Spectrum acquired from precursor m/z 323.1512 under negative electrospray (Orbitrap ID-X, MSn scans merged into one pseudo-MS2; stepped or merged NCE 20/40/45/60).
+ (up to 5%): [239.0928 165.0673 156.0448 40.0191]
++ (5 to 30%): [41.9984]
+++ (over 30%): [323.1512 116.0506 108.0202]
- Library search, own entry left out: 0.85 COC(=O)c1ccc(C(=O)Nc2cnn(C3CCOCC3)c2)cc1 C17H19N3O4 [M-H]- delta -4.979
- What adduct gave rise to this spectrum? [M-H]-
- Neutral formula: C18H20N4O2
- Major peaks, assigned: 116.0506 C8H6N-; 108.0202 C4H2N3O-; 41.9984 CNO-
- Molecular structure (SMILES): O=C(Cn1ccc2ccccc21)Nc1cnn(C2CCOCC2)c1
